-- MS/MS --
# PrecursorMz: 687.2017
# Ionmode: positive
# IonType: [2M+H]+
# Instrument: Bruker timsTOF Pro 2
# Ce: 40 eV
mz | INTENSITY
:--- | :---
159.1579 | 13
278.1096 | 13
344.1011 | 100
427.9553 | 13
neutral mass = 343.0968
formula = C17H14FN3O4
